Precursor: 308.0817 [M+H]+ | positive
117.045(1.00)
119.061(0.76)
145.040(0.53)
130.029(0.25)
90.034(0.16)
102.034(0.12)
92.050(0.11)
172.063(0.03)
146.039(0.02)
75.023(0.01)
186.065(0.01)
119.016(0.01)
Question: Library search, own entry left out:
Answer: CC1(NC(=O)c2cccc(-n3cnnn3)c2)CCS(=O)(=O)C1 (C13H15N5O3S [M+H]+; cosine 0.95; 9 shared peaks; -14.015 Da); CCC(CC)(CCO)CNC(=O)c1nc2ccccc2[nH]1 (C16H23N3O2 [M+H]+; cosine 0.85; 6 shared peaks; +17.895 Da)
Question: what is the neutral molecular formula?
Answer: C12H13N5O3S
Question: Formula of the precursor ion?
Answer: C12H14N5O3S+
Question: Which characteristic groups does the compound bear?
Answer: amide; sulfone; benzene ring
Question: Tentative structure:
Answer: n1cn(-c2cccc(C(=O)NC3CCS(=O)(=O)C3)c2)nn1
Question: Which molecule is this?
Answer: N-(1,1-dioxo-1lambda6-thiolan-3-yl)-3-(1H-1,2,3,4-tetrazol-1-yl)benzamide
Question: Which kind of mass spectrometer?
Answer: Bruker timsTOF Pro 2
Question: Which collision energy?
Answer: 40 eV
Question: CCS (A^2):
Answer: 172.8
